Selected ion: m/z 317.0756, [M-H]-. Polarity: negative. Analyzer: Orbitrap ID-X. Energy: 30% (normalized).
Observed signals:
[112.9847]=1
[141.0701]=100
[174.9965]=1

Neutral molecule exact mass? 318.0827. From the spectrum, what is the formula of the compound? C19H14N2OS. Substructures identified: amide, benzene ring, thiazole. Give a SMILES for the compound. c1cccc2c(CC(=O)Nc3ccc4scnc4c3)cccc12.
